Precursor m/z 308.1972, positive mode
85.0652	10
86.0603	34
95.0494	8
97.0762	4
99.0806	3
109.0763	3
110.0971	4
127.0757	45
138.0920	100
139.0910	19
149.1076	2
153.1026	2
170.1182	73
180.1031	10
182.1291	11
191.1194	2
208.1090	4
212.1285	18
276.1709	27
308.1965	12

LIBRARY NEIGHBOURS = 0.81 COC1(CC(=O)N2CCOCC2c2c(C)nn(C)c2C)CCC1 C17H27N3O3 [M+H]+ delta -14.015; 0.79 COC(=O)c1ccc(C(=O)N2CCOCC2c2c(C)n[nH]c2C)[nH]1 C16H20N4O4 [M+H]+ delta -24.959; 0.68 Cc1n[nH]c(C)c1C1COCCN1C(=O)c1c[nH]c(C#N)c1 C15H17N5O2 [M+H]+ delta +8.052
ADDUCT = [M+H]+
NEUTRAL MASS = 307.1896
FORMULA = C16H25N3O3
PRECURSOR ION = C16H26N3O3+
NEUTRAL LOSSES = CH4O (methanol) to 276.1709
SMILES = COCC1(CC(=O)N2CCOCC2c2c(C)n[nH]c2C)CC1
INSTRUMENT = Bruker timsTOF Pro 2
COLLISION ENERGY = 20 eV
CCS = 169.7
